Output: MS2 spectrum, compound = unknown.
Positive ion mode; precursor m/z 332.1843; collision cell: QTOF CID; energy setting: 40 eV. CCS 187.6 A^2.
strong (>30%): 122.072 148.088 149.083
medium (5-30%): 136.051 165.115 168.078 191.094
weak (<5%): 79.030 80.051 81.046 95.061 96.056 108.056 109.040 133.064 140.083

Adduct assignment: [M+H]+
Neutral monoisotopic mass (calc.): 331.1757
Identify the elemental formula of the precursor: C15H22N7O2+
Top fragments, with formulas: 149.083 C7H9N4+; 148.088 C8H10N3+; 122.072 C6H8N3+
m/z 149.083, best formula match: C7H9N4+
Precursor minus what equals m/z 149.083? C8H13N3O2
Q: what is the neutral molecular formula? C15H21N7O2
Equivalents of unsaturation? 9
Which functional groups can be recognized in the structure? methoxy, aniline nitrogen, urea, piperazine, pyrazole, pyrimidine
Give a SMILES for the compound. COCCn1cc(NC(=O)N2CCN(c3ncccn3)CC2)cn1
